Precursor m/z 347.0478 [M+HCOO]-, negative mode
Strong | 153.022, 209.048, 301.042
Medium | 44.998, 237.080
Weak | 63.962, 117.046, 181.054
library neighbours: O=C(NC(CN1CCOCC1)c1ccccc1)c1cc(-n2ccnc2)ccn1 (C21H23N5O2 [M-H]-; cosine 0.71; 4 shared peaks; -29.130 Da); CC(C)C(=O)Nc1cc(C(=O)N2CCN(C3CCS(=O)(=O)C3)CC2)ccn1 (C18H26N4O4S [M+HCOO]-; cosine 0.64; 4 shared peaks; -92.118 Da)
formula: C12H15ClN2O3S
fragments: 301.042 C12H14ClN2O3S-; 209.048 C10H10ClN2O-; 153.022 C7H6ClN2-
neutral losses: CH2O2 (formic acid from the adduct) to 301.042
groups: amide; aniline nitrogen; sulfonamide; benzene ring; aryl chloride
smiles: c1(N2CCCS2(=O)=O)cc(NC(=O)CC)ccc1Cl
instrument: Orbitrap ID-X, MSn scans merged into one pseudo-MS2
collision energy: stepped or merged NCE 15/20/40/60
